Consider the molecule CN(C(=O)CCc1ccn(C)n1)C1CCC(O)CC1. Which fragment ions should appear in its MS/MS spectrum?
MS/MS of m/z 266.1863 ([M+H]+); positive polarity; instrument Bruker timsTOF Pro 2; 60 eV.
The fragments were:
over 30% at m/z 95.061.
5 to 30% at m/z 109.077	81.071.
up to 5% at m/z 83.061	82.066	79.055	68.050.
CCS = 166.7
